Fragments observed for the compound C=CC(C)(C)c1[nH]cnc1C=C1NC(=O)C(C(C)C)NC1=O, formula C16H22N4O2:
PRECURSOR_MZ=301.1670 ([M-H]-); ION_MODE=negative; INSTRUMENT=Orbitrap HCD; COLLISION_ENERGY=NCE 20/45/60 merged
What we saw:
41.9984 10
123.0200 3
131.0614 3
134.0360 9
143.0615 3
153.0669 4
189.0414 8
217.0724 16
232.0957 5
243.0877 3
258.1110 10
301.1651 100
